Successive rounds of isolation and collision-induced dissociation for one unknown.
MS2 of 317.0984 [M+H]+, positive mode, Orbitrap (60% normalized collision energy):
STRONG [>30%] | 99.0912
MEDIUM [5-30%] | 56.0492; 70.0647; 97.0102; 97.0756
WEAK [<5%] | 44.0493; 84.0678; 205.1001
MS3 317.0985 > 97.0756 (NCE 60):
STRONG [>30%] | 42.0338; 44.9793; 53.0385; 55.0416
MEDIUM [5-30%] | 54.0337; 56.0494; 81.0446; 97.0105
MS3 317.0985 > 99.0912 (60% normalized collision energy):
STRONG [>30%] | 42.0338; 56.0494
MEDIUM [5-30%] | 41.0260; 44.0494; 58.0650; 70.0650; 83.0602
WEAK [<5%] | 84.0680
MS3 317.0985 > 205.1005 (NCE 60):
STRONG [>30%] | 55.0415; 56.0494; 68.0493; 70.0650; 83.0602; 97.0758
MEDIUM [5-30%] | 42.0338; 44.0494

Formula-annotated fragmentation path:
C13H21N2O3S2+ -(C8H12O3S2)-> C5H9N2+
C13H21N2O3S2+ -(C8H10O3S2)-> C5H11N2+
C13H21N2O3S2+ -(C5H4OS)-> C8H17N2O2S+
Which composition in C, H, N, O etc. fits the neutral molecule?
C13H20N2O3S2
Best-matching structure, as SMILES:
CCCS(=O)(=O)N1CCN(CC(=O)c2cccs2)CC1
